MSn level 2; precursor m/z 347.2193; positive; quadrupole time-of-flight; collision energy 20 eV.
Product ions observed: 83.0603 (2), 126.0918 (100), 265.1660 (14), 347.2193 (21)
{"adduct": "[M+H]+", "formula": "C17H26N6O2", "smiles": "CCN1CCOC(CNC(=O)Cc2cc(C)[nH]n2)C1c1nccn1C"}
